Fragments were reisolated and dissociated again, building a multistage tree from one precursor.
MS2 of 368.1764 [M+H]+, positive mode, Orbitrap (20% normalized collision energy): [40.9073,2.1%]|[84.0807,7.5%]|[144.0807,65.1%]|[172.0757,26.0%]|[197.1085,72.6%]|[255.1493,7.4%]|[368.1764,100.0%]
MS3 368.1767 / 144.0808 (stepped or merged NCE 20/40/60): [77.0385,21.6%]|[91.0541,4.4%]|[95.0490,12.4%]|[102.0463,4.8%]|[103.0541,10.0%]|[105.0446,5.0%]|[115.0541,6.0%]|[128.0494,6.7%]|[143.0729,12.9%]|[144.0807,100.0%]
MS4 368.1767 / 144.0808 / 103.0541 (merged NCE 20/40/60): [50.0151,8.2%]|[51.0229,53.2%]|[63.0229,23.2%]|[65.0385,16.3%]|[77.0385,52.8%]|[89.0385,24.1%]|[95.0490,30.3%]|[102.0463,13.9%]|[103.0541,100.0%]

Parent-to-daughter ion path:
C21H23FN3O2+, minus C11H13FN2O2 gives C10H10N+, minus C2H3N gives C8H7+
Formula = C21H22FN3O2
Smiles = Cn1cc(CC(=O)N2CCC(COc3ccc(F)cn3)C2)c2ccccc21
